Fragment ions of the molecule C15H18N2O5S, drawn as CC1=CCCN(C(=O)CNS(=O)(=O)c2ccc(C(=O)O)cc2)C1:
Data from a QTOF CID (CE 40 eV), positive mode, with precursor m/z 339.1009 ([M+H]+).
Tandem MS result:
strong (>30%): 184.9911 149.0351 121.0290 81.0706
medium (5-30%): 214.0177 139.0389 124.0759 98.0971 79.0551 65.0397
weak (<5%): 96.0813 93.0342 82.0667 77.0397
